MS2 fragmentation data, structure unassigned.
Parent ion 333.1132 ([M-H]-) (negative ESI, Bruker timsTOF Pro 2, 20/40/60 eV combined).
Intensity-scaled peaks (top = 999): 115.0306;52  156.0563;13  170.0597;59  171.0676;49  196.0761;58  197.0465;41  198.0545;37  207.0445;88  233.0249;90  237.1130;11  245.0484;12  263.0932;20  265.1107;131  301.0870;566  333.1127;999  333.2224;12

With [M-H]- as the ion type, we get M = 333.1132 + 1.0073 = 334.1205.
Q: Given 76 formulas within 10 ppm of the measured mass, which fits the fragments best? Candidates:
C14H18N6O2S -2.2 ppm, 97%
C16H19ClN4O2 +2.5 ppm, 98%
C11H24FO8P +3.6 ppm, 97%
C14H15FN6O3 +4.5 ppm, 100%
Equally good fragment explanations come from C16H19ClN4O2 and C14H15FN6O3. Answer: C16H19ClN4O2, with +2.5 ppm error and RDBE 9.
Top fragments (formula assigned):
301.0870 C15H14ClN4O-, loss of methanol (CH4O)
233.0249 C10H6ClN4O-, loss of C6H12O
207.0445 C9H8ClN4-, loss of C7H10O2
196.0761 C13H10NO-, loss of C3H8ClN3O
170.0597 C11H8NO-, loss of C5H10ClN3O
Fragment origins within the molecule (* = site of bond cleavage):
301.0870 *CCC1(C(=O)Nc2ccc(-c3n[nH]c(C)n3)c(Cl)c2)CC1
233.0249 *C(=O)Nc1ccc(-c2n[nH]c(C)n2)c(Cl)c1
207.0445 *Nc1ccc(-c2n[nH]c(C)n2)c(Cl)c1
Annotation: COCCC1(C(=O)Nc2ccc(-c3n[nH]c(C)n3)c(Cl)c2)CC1, C16H19ClN4O2
